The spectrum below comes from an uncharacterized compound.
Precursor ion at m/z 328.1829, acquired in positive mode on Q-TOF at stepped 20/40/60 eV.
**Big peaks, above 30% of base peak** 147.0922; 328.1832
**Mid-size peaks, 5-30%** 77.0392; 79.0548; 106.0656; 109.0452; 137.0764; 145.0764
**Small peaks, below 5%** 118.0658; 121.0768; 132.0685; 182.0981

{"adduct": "[M+H]+", "neutral_mass": "327.1747", "precursor_ion": "C19H23FN3O+", "fragments": "147.0922 C9H11N2+; 145.0764 C9H9N2+; 137.0764 C9H10F+; 109.0452 C7H6F+; 106.0656 C7H8N+; 79.0548 C6H7+", "diagnostic_ions": "109.0452 = fluorobenzyl", "formula": "C19H22FN3O", "rdbe": "10", "groups": "amide, benzene ring, pyrimidine, aryl fluoride", "smiles": "Cc1ncc2c(n1)CCCC2NC(=O)C(C)(C)c1cccc(F)c1"}
